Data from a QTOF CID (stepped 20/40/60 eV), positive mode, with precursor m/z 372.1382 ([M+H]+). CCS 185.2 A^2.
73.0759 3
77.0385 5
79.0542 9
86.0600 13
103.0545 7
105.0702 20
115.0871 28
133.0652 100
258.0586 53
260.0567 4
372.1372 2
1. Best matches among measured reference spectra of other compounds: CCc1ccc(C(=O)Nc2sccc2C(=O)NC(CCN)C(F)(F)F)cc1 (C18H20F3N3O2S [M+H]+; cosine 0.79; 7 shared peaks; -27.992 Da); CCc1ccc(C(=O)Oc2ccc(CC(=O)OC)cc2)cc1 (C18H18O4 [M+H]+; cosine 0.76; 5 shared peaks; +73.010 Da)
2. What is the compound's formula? C19H21N3O3S
3. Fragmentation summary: 258.0586 C14H12NO2S+; 133.0652 C9H9O+; 115.0871 C5H11N2O+
4. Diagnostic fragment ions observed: 77.0385 = phenyl
5. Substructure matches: amide, lactam, benzene ring, thiophene
6. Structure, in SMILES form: s1ccc(C(=O)N2CCNC(=O)CC2)c1NC(=O)c1ccc(CC)cc1
